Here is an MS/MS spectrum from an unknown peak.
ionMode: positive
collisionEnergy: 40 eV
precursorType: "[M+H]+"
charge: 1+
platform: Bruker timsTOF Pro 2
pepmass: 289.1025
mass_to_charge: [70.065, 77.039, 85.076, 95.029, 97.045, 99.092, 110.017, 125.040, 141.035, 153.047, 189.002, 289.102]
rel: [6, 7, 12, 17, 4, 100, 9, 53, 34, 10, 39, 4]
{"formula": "C12H17FN2O3S", "smiles": "COc1ccc(S(=O)(=O)N2CCCNCC2)cc1F", "name": "1-(3-fluoro-4-methoxybenzenesulfonyl)-1,4-diazepane"}
